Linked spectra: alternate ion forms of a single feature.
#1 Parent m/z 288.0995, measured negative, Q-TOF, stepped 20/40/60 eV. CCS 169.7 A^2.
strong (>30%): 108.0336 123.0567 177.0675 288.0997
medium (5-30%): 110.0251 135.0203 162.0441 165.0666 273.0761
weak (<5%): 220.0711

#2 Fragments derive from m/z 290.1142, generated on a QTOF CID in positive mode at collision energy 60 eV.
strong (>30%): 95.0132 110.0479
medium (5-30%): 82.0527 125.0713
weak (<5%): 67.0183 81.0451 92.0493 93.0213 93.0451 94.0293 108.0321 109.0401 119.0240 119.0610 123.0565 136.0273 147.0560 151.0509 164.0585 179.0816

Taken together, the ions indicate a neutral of 289.1068 from 288.0995 as [M-H]-; 289.1069 from 290.1142 as [M+H]+.
{"formula": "C14H15N3O4", "fragments": "from the [M-H]- precursor, 177.0675 C9H9N2O2-, 162.0441 C8H6N2O2-, 135.0203 C6H3N2O2-, 123.0567 C6H7N2O-, 108.0336 C5H4N2O-", "smiles": "COc1ccc(NC(=O)CCNC(=O)c2ccoc2)cn1"}
